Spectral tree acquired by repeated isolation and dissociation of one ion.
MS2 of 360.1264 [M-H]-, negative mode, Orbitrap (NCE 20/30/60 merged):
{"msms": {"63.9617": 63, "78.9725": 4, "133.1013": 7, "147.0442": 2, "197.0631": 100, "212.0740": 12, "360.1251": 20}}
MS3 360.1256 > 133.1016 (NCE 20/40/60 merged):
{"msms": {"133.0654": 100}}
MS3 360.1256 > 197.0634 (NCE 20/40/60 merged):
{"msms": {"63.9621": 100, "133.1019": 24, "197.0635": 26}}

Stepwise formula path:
C19H22NO4S- -(C9H9NO4S)-> C10H13-
C19H22NO4S- -(C9H9NO2)-> C10H13O2S-
FORMULA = C19H23NO4S
NAME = ((2,3,5,6-tetramethylphenyl)sulfonyl)phenylalanine
SMILES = Cc1cc(C)c(C)c(S(=O)(=O)NC(Cc2ccccc2)C(=O)O)c1C
